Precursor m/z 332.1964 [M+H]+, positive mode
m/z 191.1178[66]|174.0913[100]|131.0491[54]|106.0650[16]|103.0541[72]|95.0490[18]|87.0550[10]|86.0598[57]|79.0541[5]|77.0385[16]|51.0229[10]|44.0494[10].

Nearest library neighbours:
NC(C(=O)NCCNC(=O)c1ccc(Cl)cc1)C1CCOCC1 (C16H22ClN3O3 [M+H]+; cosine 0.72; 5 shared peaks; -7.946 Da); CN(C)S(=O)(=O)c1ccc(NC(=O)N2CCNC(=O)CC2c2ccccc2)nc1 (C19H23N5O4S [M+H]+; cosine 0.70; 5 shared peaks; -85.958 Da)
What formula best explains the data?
C18H25N3O3
Ion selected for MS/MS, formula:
C18H26N3O3+
Q: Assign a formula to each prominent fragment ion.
191.1178 C11H15N2O+; 174.0913 C11H12NO+; 131.0491 C9H7O+; 106.0650 C7H8N+; 103.0541 C8H7+; 95.0490 C6H7O+; 86.0598 C4H8NO+; 77.0385 C6H5+
Anyone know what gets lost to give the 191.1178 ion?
C7H11NO2
Class-specific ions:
77.0385 = phenyl
Identify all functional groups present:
lactam, alcohol, urea, benzene ring
Enter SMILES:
O=C1CC(c2ccccc2)N(C(=O)NC2CCC(O)CC2)CCN1
MS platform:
Orbitrap ID-X, MSn scans merged into one pseudo-MS2
Collision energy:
stepped or merged NCE 20/30/40/60
